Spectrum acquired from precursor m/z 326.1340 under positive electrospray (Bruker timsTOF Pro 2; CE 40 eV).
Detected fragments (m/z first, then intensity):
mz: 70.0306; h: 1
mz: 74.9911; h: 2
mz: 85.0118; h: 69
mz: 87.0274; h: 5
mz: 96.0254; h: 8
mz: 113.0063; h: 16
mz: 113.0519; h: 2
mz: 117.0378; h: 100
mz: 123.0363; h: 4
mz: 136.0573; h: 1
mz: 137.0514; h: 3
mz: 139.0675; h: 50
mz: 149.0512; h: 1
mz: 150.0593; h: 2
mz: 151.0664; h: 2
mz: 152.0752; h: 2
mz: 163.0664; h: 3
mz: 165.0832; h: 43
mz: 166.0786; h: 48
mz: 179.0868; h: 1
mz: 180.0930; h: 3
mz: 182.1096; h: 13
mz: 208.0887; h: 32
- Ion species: [M+H]+
- Neutral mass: 325.1260
- Loss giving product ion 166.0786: C7H12O2S
- Which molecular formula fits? C15H20FN3O2S
- Anyone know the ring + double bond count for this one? 7
- SMILES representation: COC1(C(=O)N2CCN(c3cccc(F)n3)CC2)CCSC1
- Molecule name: 1-(6-fluoropyridin-2-yl)-4-(3-methoxythiolane-3-carbonyl)piperazine
